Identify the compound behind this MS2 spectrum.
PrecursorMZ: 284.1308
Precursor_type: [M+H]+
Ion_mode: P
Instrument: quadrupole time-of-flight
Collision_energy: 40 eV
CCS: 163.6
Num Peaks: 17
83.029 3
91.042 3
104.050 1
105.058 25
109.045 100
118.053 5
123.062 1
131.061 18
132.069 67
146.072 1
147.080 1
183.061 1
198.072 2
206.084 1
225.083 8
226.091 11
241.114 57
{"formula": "C15H14FN5", "groups": "aniline nitrogen; benzene ring; aryl fluoride", "smiles": "Cn1nnnc1-c1cccc(NCc2cccc(F)c2)c1"}
